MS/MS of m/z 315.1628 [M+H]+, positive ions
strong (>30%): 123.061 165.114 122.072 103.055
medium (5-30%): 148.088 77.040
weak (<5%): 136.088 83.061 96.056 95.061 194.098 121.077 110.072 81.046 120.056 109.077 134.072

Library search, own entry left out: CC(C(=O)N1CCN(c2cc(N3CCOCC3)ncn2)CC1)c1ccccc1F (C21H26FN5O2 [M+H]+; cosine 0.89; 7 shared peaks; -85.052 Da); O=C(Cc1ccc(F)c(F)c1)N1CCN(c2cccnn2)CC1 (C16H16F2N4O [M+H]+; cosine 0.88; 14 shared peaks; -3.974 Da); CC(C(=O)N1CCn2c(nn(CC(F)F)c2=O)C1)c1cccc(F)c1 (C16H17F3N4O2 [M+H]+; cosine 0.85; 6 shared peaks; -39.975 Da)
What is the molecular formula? C17H19FN4O
Can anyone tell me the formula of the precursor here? C17H20FN4O+
Main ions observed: 123.061 C8H8F+; 83.061 C4H7N2+
Resolved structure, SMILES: CC(C(=O)N1CCN(c2cccnn2)CC1)c1ccccc1F
MS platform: Bruker timsTOF Pro 2
Energy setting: 40 eV
CCS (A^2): 169.3
